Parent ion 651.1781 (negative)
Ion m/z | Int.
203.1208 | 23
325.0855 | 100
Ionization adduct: [2M-H]-
Monoisotopic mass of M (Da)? 326.0936
Formula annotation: C14H18N2O5S
Write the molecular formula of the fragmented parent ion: C28H35N4O10S2-
Calculate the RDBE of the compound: 7
Instrument: Bruker timsTOF Pro 2
Which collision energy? 40 eV
CCS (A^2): 252.2
